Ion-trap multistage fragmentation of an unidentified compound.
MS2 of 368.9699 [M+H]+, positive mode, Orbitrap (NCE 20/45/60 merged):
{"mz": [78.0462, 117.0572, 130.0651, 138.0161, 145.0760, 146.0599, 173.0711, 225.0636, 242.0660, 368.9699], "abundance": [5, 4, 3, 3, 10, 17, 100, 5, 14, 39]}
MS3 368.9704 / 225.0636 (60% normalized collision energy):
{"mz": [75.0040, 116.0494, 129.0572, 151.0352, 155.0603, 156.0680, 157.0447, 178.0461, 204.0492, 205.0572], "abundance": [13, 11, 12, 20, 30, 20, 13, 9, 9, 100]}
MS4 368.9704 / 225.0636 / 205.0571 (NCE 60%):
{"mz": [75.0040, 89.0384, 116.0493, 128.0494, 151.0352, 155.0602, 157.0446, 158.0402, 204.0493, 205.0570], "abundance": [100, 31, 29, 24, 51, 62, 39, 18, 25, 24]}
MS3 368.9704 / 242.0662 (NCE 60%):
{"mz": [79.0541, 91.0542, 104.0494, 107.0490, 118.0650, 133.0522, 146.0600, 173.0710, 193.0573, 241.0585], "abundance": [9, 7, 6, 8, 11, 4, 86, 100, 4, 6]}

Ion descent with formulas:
C11H9F3IN2O+, minus HIO gives C11H8F3N2+, minus FH gives C11H7F2N2+
C11H9F3IN2O+, minus I gives C11H9F3N2O+
{"formula": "C11H8F3IN2O", "smiles": "Cc1cc(I)ccc1-n1[nH]c(C(F)(F)F)cc1=O"}
